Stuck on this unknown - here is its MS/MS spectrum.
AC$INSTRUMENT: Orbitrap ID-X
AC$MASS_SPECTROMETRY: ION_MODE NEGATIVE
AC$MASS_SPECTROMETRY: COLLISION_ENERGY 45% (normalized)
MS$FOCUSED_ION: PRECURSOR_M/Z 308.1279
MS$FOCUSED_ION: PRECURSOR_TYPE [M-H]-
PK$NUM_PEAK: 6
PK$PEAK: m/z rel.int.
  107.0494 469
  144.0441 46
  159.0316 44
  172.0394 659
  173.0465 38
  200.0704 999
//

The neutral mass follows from [M-H]- as 308.1279 + 1.0073 = 309.1352 Da.
Formula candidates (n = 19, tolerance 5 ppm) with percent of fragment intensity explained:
C12H16FN7O2 +0.7 ppm, 100%
C13H20N5O2P -0.9 ppm, 100%
C19H19NO3 -4.3 ppm, 100%
Tie-break: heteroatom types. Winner C19H19NO3 (-4.3 ppm, RDBE 11); runner-up C12H16FN7O2 needs more element kinds.
Main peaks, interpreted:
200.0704 C12H10NO2-, loss of C7H8O
173.0465 C10H7NO2-, loss of C9H11O
172.0394 C10H6NO2-, loss of C9H12O
159.0316 C9H5NO2-, loss of C10H13O
144.0441 C9H6NO-, loss of C10H12O2
107.0494 C7H7O-, loss of C12H11NO2
Candidate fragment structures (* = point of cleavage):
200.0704 *CCCc1c(O)[nH]c2ccccc2c1=O
173.0465 *Cc1c(O)[nH]c2ccccc2c1=O
172.0394 *Cc1c(O)[nH]c2ccccc2c1=O
159.0316 *c1c(O)[nH]c2ccccc2c1=O
This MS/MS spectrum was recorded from C(CCOCc1ccccc1)c1c(O)[nH]c2ccccc2c1=O, which has the formula C19H19NO3.
